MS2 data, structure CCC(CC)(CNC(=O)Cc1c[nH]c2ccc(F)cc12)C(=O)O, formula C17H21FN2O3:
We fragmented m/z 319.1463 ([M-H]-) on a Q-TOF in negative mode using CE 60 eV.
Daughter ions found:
126.035: 100 <C9H4N-> | 144.104: 3 <C7H14NO2-> | 146.041: 19 <C9H5FN-> | 148.057: 49 <C9H7FN->
Collision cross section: 175.1
